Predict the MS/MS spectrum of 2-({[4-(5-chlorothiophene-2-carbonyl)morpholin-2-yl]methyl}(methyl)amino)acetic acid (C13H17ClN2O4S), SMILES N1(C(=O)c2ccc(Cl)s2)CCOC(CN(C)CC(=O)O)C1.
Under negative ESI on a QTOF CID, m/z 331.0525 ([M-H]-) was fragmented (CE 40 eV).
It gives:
80.9805: 36
86.0244: 66
88.0401: 25
93.9890: 7
107.9673: 13
116.9572: 100
135.9868: 7
164.0182: 7
165.0250: 5
168.0128: 16
176.0185: 4
177.0267: 6
187.1101: 5
203.9893: 9
207.0359: 10
208.0439: 6
235.0549: 3
235.1087: 8
237.0699: 8
251.0856: 83
